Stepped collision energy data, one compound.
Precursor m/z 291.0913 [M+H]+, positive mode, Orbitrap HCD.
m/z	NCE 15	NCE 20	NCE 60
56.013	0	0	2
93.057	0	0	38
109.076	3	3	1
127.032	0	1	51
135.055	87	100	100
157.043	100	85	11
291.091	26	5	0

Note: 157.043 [C6H9N2OS+] is the top peak at low CE, replaced by 135.055 [C7H7N2O+] once the energy is high.
1. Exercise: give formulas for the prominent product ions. 157.043 C6H9N2OS+, 135.055 C7H7N2O+, 127.032 C5H7N2S+, 93.057 C6H7N+
2. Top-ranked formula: C13H14N4O2S
3. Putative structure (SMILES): O=C(NCc1cccnc1)Nc1nc2c(s1)COCC2
